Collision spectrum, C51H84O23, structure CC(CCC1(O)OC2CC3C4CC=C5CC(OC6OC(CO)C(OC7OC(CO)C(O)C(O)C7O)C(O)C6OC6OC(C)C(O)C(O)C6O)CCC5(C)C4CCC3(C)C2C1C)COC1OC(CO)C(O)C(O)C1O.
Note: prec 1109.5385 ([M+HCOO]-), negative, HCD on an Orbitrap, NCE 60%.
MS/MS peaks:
above 30% of base peak:
59.0134 [C2H3O2-],71.0134 [C3H3O2-],85.0290 [C4H5O2-],89.0239 [C3H5O3-],101.0239 [C4H5O3-],113.0240 [C5H5O3-]
5-30%:
73.0291 [C3H5O2-],83.0134 [C4H3O2-],87.0083 [C3H3O3-],95.0135 [C5H3O2-],97.0292 [C5H5O2-]
